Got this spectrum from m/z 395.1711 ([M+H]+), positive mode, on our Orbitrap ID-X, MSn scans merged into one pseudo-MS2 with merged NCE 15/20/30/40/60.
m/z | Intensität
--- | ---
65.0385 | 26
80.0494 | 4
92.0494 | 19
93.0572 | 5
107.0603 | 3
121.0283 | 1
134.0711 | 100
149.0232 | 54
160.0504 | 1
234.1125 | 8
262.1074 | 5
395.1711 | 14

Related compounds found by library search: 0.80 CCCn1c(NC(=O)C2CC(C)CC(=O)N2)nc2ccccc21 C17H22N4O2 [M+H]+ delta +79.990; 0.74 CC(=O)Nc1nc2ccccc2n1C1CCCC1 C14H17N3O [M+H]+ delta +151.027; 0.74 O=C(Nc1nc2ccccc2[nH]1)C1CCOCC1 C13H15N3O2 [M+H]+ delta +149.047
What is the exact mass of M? 394.1641
Which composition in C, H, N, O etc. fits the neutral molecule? C21H22N4O4
Fragmentation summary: 262.1074 C14H16NO4+, 234.1125 C13H16NO3+, 149.0232 C8H5O3+, 134.0711 C7H8N3+, 93.0572 C6H7N+, 92.0494 C6H6N+, 65.0385 C5H5+
Structure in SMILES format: c1(NC(=O)C(NC(=O)c2ccc3c(c2)OCO3)C(C)CC)nc2ccccc2[nH]1
Known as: N-(1H-1,3-BENZODIAZOL-2-YL)-2-[(2H-1,3-BENZODIOXOL-5-YL)FORMAMIDO]-3-METHYLPENTANAMIDE
